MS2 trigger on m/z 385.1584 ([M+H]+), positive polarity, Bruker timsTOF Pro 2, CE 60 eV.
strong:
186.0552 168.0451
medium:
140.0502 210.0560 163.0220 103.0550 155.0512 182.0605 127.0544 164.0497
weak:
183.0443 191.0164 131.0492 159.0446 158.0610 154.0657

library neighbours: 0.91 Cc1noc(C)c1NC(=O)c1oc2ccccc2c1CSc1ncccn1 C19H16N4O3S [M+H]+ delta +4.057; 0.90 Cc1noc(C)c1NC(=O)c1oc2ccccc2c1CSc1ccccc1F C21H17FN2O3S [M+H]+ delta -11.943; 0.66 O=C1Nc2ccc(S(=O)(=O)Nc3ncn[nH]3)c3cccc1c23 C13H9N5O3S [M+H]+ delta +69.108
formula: C21H24N2O3S
fragments: 191.0164 C10H7O2S+, 163.0220 C9H7OS+, 159.0446 C10H7O2+, 131.0492 C9H7O+, 103.0550 C8H7+
smiles: n1oc(C)c(NC(=O)c2oc3ccccc3c2CSC2CCCCC2)c1C
